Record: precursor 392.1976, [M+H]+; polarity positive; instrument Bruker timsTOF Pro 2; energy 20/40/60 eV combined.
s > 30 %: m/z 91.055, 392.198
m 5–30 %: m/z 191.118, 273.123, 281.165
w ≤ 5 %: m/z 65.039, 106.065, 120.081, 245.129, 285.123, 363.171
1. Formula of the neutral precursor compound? C23H25N3O3
2. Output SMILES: Cc1cc(NC(=O)C2CC(=O)N(Cc3ccccc3)C2)ccc1N1CCCC1=O
